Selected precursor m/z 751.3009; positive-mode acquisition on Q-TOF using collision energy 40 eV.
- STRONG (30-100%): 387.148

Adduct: [2M+Na]+
Neutral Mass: 364.1569
Formula: C17H24N4O3S
Groups: amide; methoxy; pyrrolidine; thiazole
Smiles: COC1CC(c2nnc(C)o2)N(C(=O)c2sc(CC(C)C)nc2C)C1
